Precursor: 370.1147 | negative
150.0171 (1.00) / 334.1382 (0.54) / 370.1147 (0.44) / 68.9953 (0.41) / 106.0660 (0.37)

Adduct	[M+Cl]-
Candidate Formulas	C19H23ClFNO (+0.2 ppm), C12H17N9O3 (-0.4 ppm), C14H20F3N3O3 (-1.1 ppm); 21 CHNOPSFCl formulas within 5 ppm
Formula	C14H20F3N3O3
Fragments	334.1382 C14H19F3N3O3-; 150.0171 C5H3F3NO-; 68.9953 CF3-
Smiles	Cc1noc(C(F)(F)F)c1C(=O)NCC(C)(C)N1CCOCC1
Name	3-methyl-N-[2-methyl-2-(morpholin-4-yl)propyl]-5-(trifluoromethyl)-1,2-oxazole-4-carboxamide
Instrument	Orbitrap ID-X, MSn scans merged into one pseudo-MS2
Collision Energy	merged NCE 15/20/40/60
